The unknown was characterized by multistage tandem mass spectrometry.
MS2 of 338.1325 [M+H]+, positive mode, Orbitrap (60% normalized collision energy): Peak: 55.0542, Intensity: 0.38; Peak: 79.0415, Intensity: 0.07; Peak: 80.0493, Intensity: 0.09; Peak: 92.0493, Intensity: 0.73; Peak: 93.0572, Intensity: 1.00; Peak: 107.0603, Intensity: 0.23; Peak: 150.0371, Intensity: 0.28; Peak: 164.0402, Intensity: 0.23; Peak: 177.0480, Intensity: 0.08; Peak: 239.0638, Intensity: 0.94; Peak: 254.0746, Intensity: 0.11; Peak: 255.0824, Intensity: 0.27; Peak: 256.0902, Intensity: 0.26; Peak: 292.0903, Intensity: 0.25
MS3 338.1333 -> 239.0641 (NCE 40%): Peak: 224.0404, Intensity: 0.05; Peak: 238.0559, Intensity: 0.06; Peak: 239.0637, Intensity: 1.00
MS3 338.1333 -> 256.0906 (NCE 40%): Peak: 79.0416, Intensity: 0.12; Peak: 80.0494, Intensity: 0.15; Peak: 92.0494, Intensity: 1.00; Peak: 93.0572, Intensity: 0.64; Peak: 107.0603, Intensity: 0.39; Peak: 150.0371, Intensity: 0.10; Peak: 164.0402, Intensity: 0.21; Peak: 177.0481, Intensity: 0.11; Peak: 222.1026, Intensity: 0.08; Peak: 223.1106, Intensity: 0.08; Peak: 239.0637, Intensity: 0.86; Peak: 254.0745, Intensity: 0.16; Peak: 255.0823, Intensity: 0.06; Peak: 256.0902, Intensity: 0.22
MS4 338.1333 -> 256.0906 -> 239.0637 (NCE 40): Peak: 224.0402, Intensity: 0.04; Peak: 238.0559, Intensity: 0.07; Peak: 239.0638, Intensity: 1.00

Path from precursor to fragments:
C19H20N3OS+ -(C5H9NO)-> C14H11N2S+
C19H20N3OS+ -(C5H6O)-> C14H14N3S+ -(H3N)-> C14H11N2S+
Predicted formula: C19H19N3OS. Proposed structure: Cc1cccc2sc(N(Cc3cccnc3)C(=O)C3CCC3)nc12.
